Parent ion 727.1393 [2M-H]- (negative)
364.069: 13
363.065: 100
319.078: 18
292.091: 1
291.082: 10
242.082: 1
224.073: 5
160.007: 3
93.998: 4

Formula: C16H16N2O6S
Fragments: 363.065 C16H15N2O6S-, 224.073 C14H10NO2-, 93.998 CH4NO2S-
Smiles: CNS(=O)(=O)c1ccc(C(=O)N2Cc3ccccc3CC2C(=O)O)o1
Instrument: Bruker timsTOF Pro 2
Collision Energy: 40 eV
Ccs: 243.6
